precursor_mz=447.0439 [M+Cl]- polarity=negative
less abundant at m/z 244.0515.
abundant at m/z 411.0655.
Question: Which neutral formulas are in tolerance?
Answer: C22H18Cl2N2O2 (-0.1 ppm), C10H12ClF3N10O3 (+2.6 ppm), C12H18ClFN6O5S (+3.2 ppm); 126 CHNOPSFCl formulas within 5 ppm
Question: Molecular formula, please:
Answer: C22H18Cl2N2O2
Question: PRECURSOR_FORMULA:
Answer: C22H18Cl3N2O2-
Question: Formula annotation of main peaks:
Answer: 411.0655 C22H17Cl2N2O2-
Question: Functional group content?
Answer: amide, benzene ring, aryl chloride
Question: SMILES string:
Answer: O=C(NCc1ccc(Cl)cc1)c1ccccc1C(=O)NCc1ccc(Cl)cc1
Question: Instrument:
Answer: Orbitrap ID-X
Question: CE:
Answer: 20% (normalized)
